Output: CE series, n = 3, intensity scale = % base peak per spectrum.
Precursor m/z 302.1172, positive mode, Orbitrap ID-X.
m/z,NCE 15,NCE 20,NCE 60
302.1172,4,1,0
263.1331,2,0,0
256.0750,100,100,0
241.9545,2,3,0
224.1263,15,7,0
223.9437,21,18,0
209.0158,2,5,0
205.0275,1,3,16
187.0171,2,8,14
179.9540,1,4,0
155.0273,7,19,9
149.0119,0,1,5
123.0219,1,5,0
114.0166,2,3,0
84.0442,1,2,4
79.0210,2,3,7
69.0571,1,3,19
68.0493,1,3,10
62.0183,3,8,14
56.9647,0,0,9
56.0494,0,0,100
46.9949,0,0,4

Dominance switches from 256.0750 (C10H14N3O3S+) to 56.0494 (C3H6N+) across the collision energy range.
1. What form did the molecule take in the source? [M+H]+
2. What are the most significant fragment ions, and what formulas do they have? 256.0750 C10H14N3O3S+, 205.0275 C6H9N2O4S+, 187.0171 C6H7N2O3S+, 69.0571 C4H7N+, 68.0493 C4H6N+, 56.0494 C3H6N+
3. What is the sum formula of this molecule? C12H19N3O4S
4. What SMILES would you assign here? CCOC(=O)c1c(S(=O)(=O)N2CCCC2)nn(C)c1C
5. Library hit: ethyl 1,5-dimethyl-3-(pyrrolidin-1-ylsulfonyl)-1H-pyrazole-4-carboxylate
